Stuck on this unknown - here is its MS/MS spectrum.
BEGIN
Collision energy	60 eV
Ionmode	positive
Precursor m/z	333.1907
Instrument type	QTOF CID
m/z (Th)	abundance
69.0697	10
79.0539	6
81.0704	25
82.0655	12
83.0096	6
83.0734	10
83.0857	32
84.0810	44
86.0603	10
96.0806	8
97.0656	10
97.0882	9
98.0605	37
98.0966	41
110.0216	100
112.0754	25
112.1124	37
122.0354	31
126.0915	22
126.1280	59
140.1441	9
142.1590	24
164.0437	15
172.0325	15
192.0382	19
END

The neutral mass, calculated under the [M+H]+ assumption, is 333.1907 - 1.0073 = 332.1834 Da.
Within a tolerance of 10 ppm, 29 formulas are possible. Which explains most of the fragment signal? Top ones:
C10H21FN10O2 +0.4 ppm, 93%
C11H25N8O2P -1.2 ppm, 97%
C15H23F3N4O +3.1 ppm, 100%
C13H20N10O +3.8 ppm, 97%
C12H24N6O5 +7.8 ppm, 94%
Fragment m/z 172.0325 (C6H4F2N3O+) is derivable from C15H23F3N4O only; C13H20N10O lacks the atoms for it.
Fragments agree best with C15H23F3N4O, which has 5 rings plus double bonds and a +3.1 ppm error.
Key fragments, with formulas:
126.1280 C8H16N+, loss of C7H8F3N3O
122.0354 C5H4N3O+, loss of C10H20F3N
112.1124 C7H14N+, loss of C8H10F3N3O
98.0966 C6H12N+, loss of C9H12F3N3O
98.0605 C5H8NO+, loss of C10H16F3N3
84.0810 C5H10N+, loss of C10H14F3N3O
83.0857 C6H11+, loss of C9H13F3N4O
Fragment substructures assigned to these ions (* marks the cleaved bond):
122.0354 *Cn1cc(NC(*)=O)cn1
98.0966 *C1CCCN(*)CC1
The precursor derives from 4-(propan-2-yl)-N-[1-(2,2,2-trifluoroethyl)-1H-pyrazol-4-yl]azepane-1-carboxamide (C15H23F3N4O), SMILES CC(C)C1CCCN(C(=O)Nc2cnn(CC(F)(F)F)c2)CC1.
